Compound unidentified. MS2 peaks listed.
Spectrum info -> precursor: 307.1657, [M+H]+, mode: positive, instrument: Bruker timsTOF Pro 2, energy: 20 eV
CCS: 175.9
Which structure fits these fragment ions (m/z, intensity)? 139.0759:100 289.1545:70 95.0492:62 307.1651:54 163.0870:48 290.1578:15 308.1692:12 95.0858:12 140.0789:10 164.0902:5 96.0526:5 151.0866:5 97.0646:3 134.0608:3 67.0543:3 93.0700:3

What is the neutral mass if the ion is [M+H]+? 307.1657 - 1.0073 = 306.1584 Da.
Q: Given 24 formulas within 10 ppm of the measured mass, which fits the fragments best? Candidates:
C16H22N2O4 +1.5 ppm, 87%
C11H23ClN6O2 +4.3 ppm, 71%
C10H23N6O3P +4.9 ppm, 77%
C9H19FN8O3 +6.6 ppm, 77%
C14H21F3N2O2 +9.5 ppm, 72%
Final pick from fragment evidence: C16H22N2O4, at +1.5 ppm, RDBE 7.
Fragment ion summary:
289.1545 C16H21N2O3+, loss of water (H2O)
163.0870 C9H11N2O+, loss of C7H12O3
151.0866 C8H11N2O+, loss of C8H12O3
139.0759 C8H11O2+, loss of C8H12N2O2
134.0608 C8H8NO+, loss of C8H15NO3
97.0646 C6H9O+, loss of C10H14N2O3
95.0858 C7H11+, loss of C9H12N2O4
95.0492 C6H7O+, loss of C10H16N2O3
67.0543 C5H7+, loss of C11H16N2O4
Structural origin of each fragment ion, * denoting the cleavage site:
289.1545 *C(=O)C(CNC(=O)c1cc(CC)ccn1)C1CCOCC1
163.0870 *CNC(=O)c1cc(CC)ccn1
151.0866 *NC(=O)c1cc(CC)ccn1
139.0759 *CC(C(*)=O)C1CCOCC1
The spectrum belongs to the C16H22N2O4 compound CCc1ccnc(C(=O)NCC(C(=O)O)C2CCOCC2)c1.
